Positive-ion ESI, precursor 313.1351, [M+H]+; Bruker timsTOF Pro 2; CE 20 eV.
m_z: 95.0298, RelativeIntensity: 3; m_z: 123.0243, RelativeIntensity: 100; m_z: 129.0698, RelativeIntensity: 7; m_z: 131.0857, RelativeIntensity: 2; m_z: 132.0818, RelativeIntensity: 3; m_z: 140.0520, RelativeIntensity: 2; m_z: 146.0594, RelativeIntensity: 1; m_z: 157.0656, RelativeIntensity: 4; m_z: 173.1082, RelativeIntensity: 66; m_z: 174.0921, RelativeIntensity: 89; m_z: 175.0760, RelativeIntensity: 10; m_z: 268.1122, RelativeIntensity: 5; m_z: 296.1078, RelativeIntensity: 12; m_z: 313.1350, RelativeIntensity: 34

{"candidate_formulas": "C18H17FN2O2 (+1.3 ppm), C10H22ClFN6S (-6.7 ppm), C12H22ClFN2O4 (+8.4 ppm), C14H13FN8 (+9.9 ppm); 40 CHNOPSFCl formulas within 10 ppm", "formula": "C18H17FN2O2", "neutral_losses": "H3N (ammonia) to 296.1078, CH3NO (formamide (or NH3 + CO)) to 268.1122", "groups": "amide, lactam, benzene ring, aryl fluoride", "smiles": "O=C1CCC(NC(=O)c2cccc(F)c2)C(c2ccccc2)N1"}
